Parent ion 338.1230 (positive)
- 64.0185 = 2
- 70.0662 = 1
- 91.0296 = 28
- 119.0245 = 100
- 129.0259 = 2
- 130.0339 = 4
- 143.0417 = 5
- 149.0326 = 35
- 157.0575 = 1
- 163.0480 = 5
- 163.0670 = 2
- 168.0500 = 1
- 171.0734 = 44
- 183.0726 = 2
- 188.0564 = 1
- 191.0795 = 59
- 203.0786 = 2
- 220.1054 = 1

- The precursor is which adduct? [M+H]+
- Molecular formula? C15H14F3N5O
- Main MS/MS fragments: 191.0795 C8H10F3N2+, 171.0734 C8H9F2N2+, 163.0480 C6H6F3N2+, 149.0326 C5H4F3N2+, 143.0417 C6H5F2N2+, 119.0245 C6H3N2O+, 91.0296 C5H3N2+
- In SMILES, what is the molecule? N#Cc1cc(C(=O)N2CCCC(c3ncc(C(F)(F)F)[nH]3)C2)c[nH]1
- Which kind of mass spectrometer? Bruker timsTOF Pro 2
- CE: 60 eV
- CCS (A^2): 177.5
